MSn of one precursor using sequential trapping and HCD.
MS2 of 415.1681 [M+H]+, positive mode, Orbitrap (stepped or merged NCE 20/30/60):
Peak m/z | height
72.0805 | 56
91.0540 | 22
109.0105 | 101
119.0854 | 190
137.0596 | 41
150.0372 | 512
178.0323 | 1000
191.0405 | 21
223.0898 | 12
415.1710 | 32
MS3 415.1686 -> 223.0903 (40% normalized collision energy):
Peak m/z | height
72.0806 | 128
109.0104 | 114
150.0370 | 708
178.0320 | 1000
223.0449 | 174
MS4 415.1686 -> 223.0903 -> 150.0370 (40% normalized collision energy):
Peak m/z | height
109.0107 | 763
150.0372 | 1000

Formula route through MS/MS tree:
C22H27N2O4S+ -(C11H12O3)-> C11H15N2OS+ -(C3H7NO)-> C8H8NS+
FORMULA	C22H26N2O4S
SMILES	COc1ccc(C2Sc3ccccc3N(CCN(C)C)C(=O)C2OC(C)=O)cc1
NAME	diltiazem
